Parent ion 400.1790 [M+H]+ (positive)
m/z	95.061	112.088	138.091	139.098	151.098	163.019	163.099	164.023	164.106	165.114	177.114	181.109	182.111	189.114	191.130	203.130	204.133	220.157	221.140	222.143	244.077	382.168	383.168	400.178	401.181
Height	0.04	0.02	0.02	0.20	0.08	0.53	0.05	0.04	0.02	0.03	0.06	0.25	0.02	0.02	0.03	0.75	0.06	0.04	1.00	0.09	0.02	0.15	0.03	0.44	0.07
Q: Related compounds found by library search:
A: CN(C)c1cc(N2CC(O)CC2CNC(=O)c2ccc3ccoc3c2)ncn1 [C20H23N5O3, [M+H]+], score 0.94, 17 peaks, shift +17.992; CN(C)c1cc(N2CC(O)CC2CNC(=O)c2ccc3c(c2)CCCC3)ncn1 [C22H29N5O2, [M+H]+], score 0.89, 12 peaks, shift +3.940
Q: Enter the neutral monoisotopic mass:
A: 399.1707
Q: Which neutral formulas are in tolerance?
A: C20H22FN5O3 (+2.6 ppm), C12H23F6N5O3 (+3.0 ppm), C17H28F3NO4S (+6.5 ppm); 89 CHNOPSFCl formulas within 10 ppm
Q: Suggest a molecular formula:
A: C20H22FN5O3
Q: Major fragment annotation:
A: 382.168 C20H21FN5O2+; 177.114 C9H13N4+; 163.019 C9H4FO2+; 139.098 C6H11N4+
Q: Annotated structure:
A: CN(C)c1cc(N2CC(O)CC2CNC(=O)c2coc3cc(F)ccc23)ncn1
Q: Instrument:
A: Bruker timsTOF Pro 2
Q: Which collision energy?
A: 40 eV
Q: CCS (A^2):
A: 198.1
